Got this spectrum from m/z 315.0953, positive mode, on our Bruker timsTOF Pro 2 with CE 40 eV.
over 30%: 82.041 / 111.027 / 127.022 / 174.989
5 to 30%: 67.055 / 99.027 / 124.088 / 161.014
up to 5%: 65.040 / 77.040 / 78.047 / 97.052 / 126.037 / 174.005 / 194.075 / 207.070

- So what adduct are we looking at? [M+H]+
- Neutral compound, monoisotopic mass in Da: 314.0871
- From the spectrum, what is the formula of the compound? C12H18N4O2S2
- Can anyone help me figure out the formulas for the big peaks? 174.989 C6H7O2S2+; 161.014 C3H5N4O2S+; 124.088 C6H10N3+; 111.027 C6H7S+; 99.027 C5H7S+; 97.052 C3H5N4+; 82.041 C3H4N3+
- Which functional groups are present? sulfonamide, thiophene
- Enter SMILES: c1(C)cc(S(=O)(=O)NCc2ncnn2C(C)C)sc1C
